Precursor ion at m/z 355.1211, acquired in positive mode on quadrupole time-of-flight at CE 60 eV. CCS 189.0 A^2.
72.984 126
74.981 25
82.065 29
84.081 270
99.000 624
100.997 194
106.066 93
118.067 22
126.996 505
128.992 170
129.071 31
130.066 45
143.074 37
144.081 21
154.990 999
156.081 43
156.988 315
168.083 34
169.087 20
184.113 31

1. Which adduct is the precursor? [M+H]+
2. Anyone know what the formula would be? C20H19ClN2O2
3. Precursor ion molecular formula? C20H20ClN2O2+
4. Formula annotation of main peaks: 154.990 C7H4ClO2+, 126.996 C6H4ClO+, 106.066 C7H8N+, 99.000 C5H4Cl+, 84.081 C5H10N+
5. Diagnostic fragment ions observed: 130.066 = indolylmethyl (quinolinium), 84.081 = tetrahydropyridinium (piperidine type)
6. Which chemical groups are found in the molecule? amide, phenol, benzene ring, indole, piperidine, aryl chloride
7. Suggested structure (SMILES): [nH]1cc(C2CCN(C(=O)c3cc(Cl)ccc3O)CC2)c2ccccc12
